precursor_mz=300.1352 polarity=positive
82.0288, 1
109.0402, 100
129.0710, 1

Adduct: [M+H]+. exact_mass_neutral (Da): 299.1270. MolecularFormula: C16H17N3O3. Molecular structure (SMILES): Cn1cc(C(=O)N2CC(C(=O)O)C(c3ccccc3)C2)cn1. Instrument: Bruker timsTOF Pro 2. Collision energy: 40 eV. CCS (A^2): 171.5.
